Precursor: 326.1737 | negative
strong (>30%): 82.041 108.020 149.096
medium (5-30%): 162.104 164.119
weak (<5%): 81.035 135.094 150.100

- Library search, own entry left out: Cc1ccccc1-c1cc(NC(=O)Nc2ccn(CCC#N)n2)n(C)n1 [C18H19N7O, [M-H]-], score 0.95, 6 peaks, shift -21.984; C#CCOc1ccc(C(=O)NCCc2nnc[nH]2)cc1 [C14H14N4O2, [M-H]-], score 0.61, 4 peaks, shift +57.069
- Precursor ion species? [M-H]-
- What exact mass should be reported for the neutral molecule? 327.1808
- Which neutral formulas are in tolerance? C16H21N7O (+0.7 ppm), C12H26FN3O6 (+1.3 ppm), C15H26ClN5O (-4.9 ppm), C18H27F2NS (-6.9 ppm); 29 CHNOPSFCl formulas within 10 ppm
- Candidate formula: C16H21N7O
- Connectivity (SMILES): n1(CCC#N)ccc(NC(=O)Nc2cc(C3CCCC3)nn2C)n1
- MS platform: Bruker timsTOF Pro 2
- Which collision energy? 60 eV
- Collision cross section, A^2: 205.8
